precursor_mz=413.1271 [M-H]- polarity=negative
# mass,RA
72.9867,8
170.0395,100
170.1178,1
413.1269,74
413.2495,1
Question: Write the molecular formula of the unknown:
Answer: C18H21F3N4O2S
Question: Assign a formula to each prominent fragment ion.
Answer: 170.0395 C6H8N3OS-
Question: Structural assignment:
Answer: CC(C)(CNC(=O)Nc1nnc(C2CCCO2)s1)c1ccc(C(F)(F)F)cc1
Question: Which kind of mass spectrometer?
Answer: Bruker timsTOF Pro 2
Question: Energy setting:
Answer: stepped 20/40/60 eV
Question: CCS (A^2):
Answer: 205.4
